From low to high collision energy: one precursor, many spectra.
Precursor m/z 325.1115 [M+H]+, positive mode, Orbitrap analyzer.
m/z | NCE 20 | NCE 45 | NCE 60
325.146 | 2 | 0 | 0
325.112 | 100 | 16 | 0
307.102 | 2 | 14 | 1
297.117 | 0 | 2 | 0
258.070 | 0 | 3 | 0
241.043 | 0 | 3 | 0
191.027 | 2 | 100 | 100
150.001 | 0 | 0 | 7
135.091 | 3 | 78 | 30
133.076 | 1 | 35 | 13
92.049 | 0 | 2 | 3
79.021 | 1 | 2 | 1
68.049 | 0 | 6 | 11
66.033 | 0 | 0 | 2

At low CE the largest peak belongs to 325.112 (C17H17N4OS+); by high CE, 191.027 (C9H7N2OS+) is largest.
Q: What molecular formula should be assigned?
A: C17H16N4OS
Q: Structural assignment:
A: Cc1cc(C(=O)Nc2ccc3sc(C)nc3c2)nc(C2CC2)n1
Q: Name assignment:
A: 2-Cyclopropyl-6-methyl-N-(2-methyl-1,3-benzothiazol-5-yl)pyrimidine-4-carboxamide
